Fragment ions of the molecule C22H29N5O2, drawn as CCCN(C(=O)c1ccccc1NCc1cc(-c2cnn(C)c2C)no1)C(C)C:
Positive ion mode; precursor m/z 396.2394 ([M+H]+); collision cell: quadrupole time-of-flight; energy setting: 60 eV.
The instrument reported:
big peaks (> 30 %):
132.0452 [C8H6NO+],134.0723 [C7H8N3+],148.0875 [C8H10N3+]
mid-size peaks (5–30 %):
77.0395 [C6H5+],102.1285 [C6H16N+],104.0502 [C7H6N+],105.0342 [C7H5O+],144.0452,171.0558 [C10H7N2O+],185.0717 [C11H9N2O+],209.0724,251.0931 [C14H11N4O+]
